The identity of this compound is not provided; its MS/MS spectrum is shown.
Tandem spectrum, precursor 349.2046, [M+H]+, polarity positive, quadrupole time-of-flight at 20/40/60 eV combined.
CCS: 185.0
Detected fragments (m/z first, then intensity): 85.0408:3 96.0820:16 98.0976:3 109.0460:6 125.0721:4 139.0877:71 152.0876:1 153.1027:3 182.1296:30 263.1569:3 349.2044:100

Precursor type [M+H]+; M(neutral) = 349.2046 - 1.0073 = 348.1973 Da.
Accurate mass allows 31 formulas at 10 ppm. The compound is C18H25FN4O2 (+3.4 ppm, 8 rings plus double bonds).
How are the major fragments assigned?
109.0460 C7H6F+, loss of C11H20N4O2; fluorobenzyl
98.0976 C6H12N+, loss of C12H14FN3O2
96.0820 C6H10N+, loss of C12H16FN3O2
85.0408 C3H5N2O+, loss of C15H21FN2O
Fragment-to-structure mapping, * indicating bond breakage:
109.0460 *Cc1cccc(F)c1
98.0976 *CN1CCC(*)CC1
96.0820 *CN1CCC(*)CC1
85.0408 *N1CCNC1=O
Solution: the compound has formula C18H25FN4O2 and SMILES CN(Cc1cccc(F)c1)C(=O)CN1CCC(N2CCNC2=O)CC1.
